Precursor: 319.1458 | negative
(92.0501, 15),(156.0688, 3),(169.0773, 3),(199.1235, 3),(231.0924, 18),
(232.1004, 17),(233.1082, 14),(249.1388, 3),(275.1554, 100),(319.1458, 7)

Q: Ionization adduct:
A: [M-H]-
Q: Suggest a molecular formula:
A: C20H20N2O2
Q: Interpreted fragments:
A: 275.1554 C19H19N2-; 233.1082 C16H13N2-; 232.1004 C16H12N2-; 231.0924 C16H11N2-; 156.0688 C10H8N2-
Q: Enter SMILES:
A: CCCCc1c(O)cc(-c2ccncc2)n(-c2ccccc2)c1=O
Q: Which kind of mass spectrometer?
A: Orbitrap ID-X
Q: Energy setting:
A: NCE 45%
